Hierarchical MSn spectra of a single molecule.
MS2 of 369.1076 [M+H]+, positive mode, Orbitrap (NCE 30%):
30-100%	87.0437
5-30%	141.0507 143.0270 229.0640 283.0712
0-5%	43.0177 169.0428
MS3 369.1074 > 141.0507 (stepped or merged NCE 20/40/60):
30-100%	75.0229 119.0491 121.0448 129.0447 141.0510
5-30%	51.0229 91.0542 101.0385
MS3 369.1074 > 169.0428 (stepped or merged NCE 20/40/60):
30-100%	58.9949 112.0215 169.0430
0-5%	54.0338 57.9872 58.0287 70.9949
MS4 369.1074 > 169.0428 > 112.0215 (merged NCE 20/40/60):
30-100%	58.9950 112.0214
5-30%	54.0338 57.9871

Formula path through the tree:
C17H19F2N2O3S+ -(C9H12N2O3S)-> C8H7F2+
C17H19F2N2O3S+ -(C10H10F2O2)-> C7H9N2OS+ -(C2H3NO)-> C5H6NS+
What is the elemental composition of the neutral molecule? C17H18F2N2O3S. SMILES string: Fc1ccc(F)cc1C(C)N(C)C(=O)c1cnc(C2(C)OCCO2)s1.
